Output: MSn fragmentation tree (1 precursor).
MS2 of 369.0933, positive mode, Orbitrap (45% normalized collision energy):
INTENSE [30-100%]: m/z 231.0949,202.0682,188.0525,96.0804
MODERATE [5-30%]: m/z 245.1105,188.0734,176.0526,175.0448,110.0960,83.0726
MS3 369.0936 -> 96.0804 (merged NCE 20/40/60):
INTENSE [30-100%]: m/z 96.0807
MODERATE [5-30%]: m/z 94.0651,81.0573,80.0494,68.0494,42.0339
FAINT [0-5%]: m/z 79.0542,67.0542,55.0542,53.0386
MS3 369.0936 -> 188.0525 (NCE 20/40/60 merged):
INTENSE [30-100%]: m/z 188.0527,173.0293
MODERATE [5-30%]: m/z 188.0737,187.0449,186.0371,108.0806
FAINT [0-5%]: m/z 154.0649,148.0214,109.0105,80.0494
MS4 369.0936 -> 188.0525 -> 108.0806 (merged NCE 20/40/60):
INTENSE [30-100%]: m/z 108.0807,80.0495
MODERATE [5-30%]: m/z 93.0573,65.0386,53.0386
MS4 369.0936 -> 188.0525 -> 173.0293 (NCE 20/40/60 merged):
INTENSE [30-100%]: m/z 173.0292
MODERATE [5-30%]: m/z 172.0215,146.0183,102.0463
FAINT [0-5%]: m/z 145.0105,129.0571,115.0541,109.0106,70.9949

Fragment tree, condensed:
C16H21N2O4S2+ -(C10H11NO4S2)-> C6H10N+
C16H21N2O4S2+ -(C5H11NO4S)-> C11H10NS+ -(C4S)-> C7H10N+
C16H21N2O4S2+ -(C5H11NO4S)-> C11H10NS+ -(CH3)-> C10H7NS+
1. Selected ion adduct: [M+H]+
2. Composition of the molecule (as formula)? C16H20N2O4S2
3. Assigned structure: O=C(O)CS(=O)(=O)CCN1CCC(c2nc3ccccc3s2)CC1
